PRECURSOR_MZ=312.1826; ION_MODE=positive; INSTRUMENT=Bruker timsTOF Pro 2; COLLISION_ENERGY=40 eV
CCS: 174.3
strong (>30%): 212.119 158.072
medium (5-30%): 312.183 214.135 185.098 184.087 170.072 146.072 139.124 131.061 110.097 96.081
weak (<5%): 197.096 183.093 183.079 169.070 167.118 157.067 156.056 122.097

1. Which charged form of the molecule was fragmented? [M+H]+
2. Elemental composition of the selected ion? C17H22N5O+
3. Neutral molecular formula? C17H21N5O
4. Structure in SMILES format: N1CCN(C2CCCN(c3ccnc4ccncc34)C2)C(=O)C1
5. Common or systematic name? 1-[1-(1,6-naphthyridin-4-yl)piperidin-3-yl]piperazin-2-one
